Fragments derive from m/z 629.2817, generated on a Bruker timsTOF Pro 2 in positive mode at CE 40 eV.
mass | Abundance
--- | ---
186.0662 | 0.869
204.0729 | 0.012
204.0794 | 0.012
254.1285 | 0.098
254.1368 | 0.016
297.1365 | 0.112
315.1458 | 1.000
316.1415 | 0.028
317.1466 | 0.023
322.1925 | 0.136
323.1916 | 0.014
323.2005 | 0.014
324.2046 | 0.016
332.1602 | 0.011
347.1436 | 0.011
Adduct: [2M+H]+
Neutral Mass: 314.1379
Formula: C16H18N4O3
Precursor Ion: C32H37N8O6+
Fragments: 315.1458 C16H19N4O3+; 297.1365 C16H17N4O2+; 254.1285 C15H16N3O+; 186.0662 C10H8N3O+
Smiles: Cc1nnc(-c2ccc(C(=O)N3CCCC(C(=O)O)C3)cc2)[nH]1
